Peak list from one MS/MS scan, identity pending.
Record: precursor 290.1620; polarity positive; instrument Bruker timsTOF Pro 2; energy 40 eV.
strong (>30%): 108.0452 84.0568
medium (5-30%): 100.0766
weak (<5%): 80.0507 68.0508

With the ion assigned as [M+H]+, the free molecule has mass 290.1620 - 1.0073 = 289.1547.
Tolerance 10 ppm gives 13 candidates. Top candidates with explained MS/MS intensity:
C11H20FN5O3 -1.0 ppm, 100%
C12H24N3O3P -2.8 ppm, 100%
C14H19N5O2 +2.9 ppm, 100%
C11H23N5O2S -8.7 ppm, 100%
Rather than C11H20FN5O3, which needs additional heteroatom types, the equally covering C14H19N5O2 is selected (+2.9 ppm, RDBE 8).
Breaking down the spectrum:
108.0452 C6H6NO+, loss of C8H14N4O
100.0766 C5H10NO+, loss of C9H10N4O
84.0568 C3H6N3+, loss of C11H14N2O2
Annotation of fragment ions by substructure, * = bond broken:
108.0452 *C(=O)c1cc[nH]c1C
100.0766 *C1CC(OC)CN1*
84.0568 *c1nncn1C
Name: 3-[(2S,4R)-4-methoxy-1-(2-methyl-1H-pyrrole-3-carbonyl)pyrrolidin-2-yl]-4-methyl-4H-1,2,4-triazole; Formula: C14H19N5O2; SMILES: COC1CC(c2nncn2C)N(C(=O)c2cc[nH]c2C)C1
